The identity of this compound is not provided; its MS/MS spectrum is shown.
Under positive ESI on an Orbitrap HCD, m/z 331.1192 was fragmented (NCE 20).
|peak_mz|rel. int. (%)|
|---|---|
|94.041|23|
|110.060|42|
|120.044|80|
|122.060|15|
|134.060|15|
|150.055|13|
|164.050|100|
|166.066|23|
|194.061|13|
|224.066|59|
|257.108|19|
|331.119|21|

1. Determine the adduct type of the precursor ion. [M+H]+
2. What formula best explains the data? C16H15FN4O3
3. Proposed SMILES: Cc1c(F)cccc1NC(=O)c1cn(CC(O)c2ccco2)nn1
